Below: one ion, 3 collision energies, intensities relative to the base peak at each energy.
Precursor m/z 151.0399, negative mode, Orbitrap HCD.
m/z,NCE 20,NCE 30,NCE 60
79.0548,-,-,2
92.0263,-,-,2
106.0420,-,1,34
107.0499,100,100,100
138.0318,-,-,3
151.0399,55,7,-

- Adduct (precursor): [M-H]-
- Identify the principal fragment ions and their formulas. 107.0499 C7H7O-, 106.0420 C7H6O-
- Best-fit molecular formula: C8H8O3
- Can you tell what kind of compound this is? Benzenoids > Benzene and substituted derivatives > Benzoic acids and derivatives
- Candidate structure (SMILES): Cc1cccc(C(=O)O)c1O
- Can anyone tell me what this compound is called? 3-Methylsalicylic acid
